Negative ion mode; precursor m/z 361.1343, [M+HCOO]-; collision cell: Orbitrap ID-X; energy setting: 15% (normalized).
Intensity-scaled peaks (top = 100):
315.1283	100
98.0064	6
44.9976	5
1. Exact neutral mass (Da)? 316.1358
2. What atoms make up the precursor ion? C17H21N4O3S-
3. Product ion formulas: 315.1283 C16H19N4OS-; 98.0064 C4H4NS-
4. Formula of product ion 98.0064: C4H4NS-
5. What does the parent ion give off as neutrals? CH2O2 (formic acid from the adduct) to 315.1283
6. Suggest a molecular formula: C16H20N4OS
7. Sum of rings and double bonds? 9
8. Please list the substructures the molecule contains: urea; pyridine; piperidine; thiophene
9. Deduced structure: O=C(NCC1CCN(c2ccccn2)CC1)Nc1cccs1
